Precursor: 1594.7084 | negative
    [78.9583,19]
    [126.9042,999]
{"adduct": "[M+HCOO]-", "formula": "C35H44I6N6O15", "precursor_ion": "C36H45I6N6O17-", "rdbe": "14", "smiles": "CC(=O)N(CC(O)CN(C(C)=O)c1c(I)c(C(=O)NCC(O)CO)c(I)c(C(=O)NCC(O)CO)c1I)c1c(I)c(C(=O)NCC(O)CO)c(I)c(C(=O)NCC(O)CO)c1I", "name": "iodixanol", "instrument": "Orbitrap ID-X", "collision_energy": "60% (normalized)"}
